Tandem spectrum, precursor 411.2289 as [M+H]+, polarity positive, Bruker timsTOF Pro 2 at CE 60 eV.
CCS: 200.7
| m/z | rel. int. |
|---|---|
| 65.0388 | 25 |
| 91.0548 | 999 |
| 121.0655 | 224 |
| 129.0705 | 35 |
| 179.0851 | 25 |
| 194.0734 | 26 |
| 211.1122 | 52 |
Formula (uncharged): C24H30N2O4
Resolved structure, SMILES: COc1ccc(C2CCCCCN2C(=O)C(C)NC(=O)OCc2ccccc2)cc1
